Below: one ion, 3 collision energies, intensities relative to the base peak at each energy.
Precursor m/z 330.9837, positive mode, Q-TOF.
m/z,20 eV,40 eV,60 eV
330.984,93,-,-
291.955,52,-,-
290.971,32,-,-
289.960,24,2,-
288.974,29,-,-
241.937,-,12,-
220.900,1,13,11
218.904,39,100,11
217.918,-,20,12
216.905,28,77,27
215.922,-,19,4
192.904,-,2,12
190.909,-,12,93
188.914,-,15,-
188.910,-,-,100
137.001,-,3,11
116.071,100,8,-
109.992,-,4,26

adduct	[M+H]+
fragments	288.974 C10H11BrClN2O+; 241.937 C9H6BrClN+; 216.905 C7H3BrClO+; 215.922 C7H4BrClN+; 188.910 C6H3BrCl+; 109.992 C6H3Cl+
formula	C12H12BrClN2O2
smiles	CC(=O)N1CC(NC(=O)c2cccc(Br)c2Cl)C1
